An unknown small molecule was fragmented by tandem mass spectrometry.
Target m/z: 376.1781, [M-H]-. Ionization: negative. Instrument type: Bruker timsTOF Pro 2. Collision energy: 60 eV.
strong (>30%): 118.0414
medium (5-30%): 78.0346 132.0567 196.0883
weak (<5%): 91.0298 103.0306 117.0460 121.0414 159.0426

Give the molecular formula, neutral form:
C21H23N5O2
Suggested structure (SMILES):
N#Cc1cccnc1NC1CCOC1C1CCN(C(=O)c2ccncc2)CC1
Name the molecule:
rac-2-{[(2R,3S)-2-[1-(pyridine-4-carbonyl)piperidin-4-yl]oxolan-3-yl]amino}pyridine-3-carbonitrile
